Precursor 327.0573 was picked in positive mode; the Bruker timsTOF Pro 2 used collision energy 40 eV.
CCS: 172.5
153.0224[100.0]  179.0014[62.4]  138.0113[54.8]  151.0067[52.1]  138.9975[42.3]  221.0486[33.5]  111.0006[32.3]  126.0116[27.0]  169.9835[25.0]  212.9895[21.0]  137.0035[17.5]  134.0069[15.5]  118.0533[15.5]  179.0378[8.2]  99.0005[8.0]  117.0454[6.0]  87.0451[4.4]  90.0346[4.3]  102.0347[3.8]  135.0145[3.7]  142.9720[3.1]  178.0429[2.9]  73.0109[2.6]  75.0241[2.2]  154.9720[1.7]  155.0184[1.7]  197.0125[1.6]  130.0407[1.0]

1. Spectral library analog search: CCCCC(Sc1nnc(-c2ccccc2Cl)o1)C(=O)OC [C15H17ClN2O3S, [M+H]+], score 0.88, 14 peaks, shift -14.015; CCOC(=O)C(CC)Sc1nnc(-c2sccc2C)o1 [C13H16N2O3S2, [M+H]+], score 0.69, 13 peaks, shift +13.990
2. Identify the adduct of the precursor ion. [M+H]+
3. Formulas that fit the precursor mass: C14H15ClN2O3S (+2.6 ppm), C9H16Cl2N6OS (+5.2 ppm), C7H15ClF3N4O3P (-6.8 ppm); 107 CHNOPSFCl formulas within 10 ppm
4. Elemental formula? C14H15ClN2O3S
5. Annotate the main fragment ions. 212.9895 C8H6ClN2OS+; 179.0014 C8H4ClN2O+; 153.0224 C7H6ClN2+; 151.0067 C7H4ClN2+; 111.0006 C4H3N2S+
6. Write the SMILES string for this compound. CCOC(=O)C(CC)Sc1nnc(-c2ccccc2Cl)o1
